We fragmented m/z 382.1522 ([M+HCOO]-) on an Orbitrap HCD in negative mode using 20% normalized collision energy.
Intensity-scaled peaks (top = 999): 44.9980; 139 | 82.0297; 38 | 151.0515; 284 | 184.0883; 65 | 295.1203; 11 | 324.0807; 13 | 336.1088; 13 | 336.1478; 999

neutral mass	337.1539
neutral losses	CH2O2 (formic acid from the adduct) to 336.1478
formula	C18H19N5O2
rdbe	12
smiles	Cc1oncc1C(=O)NCCn1nc(-c2ccccn2)cc1C1CC1
